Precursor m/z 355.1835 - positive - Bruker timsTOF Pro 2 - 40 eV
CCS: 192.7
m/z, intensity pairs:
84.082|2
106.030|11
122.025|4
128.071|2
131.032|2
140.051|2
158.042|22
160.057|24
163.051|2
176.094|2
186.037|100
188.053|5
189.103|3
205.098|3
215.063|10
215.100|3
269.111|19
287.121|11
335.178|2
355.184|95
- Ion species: [M+H]+
- What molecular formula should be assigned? C18H24F2N2O3
- Tentative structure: O=C(c1ccnc(OCC(F)F)c1)N1CCC(OC2CCCC2)CC1
